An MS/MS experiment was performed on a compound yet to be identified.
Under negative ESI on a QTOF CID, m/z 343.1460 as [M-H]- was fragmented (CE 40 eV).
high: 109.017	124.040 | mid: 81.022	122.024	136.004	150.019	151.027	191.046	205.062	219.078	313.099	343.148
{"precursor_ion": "C19H20FN2O3-", "fragments": "191.046 C9H7N2O3-; 124.040 C6H6NO2-; 109.017 C5H3NO2-", "formula": "C19H21FN2O3", "rdbe": "10", "groups": "amide, methoxy, benzene ring, pyridine, aryl fluoride", "smiles": "COc1cc(=O)[nH]cc1C(=O)NC1(C(C)(C)c2ccc(F)cc2)CC1"}
